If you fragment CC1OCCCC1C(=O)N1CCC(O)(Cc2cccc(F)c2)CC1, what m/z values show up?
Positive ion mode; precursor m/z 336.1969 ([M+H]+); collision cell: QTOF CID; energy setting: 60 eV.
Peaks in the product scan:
Ion m/z|INTENSITY|annotation
79.0546|14|C6H7+
82.0659|26|C5H8N+
109.0456|100|C7H6F+
123.0614|15|C8H8F+
127.0550|16|
133.0457|20|C9H6F+
135.0616|24|C9H8F+
146.0534|20|C10H7F+
147.0612|54|C10H8F+
150.0727|20|C9H9FN+
160.0692|20|C11H9F+
CCS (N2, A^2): 180.3
